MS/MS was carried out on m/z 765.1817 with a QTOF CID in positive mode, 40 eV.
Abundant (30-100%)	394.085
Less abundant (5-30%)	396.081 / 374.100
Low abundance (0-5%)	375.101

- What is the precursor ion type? [2M+Na]+
- Which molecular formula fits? C17H22ClNO4S
- Annotate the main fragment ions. 394.085 C17H22ClNNaO4S+
- In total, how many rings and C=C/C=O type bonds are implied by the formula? 7
